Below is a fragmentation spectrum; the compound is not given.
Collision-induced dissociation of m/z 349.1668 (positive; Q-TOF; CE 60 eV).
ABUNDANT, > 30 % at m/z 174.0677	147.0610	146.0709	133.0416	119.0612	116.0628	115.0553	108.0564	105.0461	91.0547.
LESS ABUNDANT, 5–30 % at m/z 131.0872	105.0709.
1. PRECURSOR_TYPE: [M+H]+
2. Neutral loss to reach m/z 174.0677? C11H13NO
3. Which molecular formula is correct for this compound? C20H20N4O2
4. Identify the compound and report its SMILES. Cc1ccc(C2CC2NC(=O)c2ccc(=O)n(-c3cnn(C)c3)c2)cc1
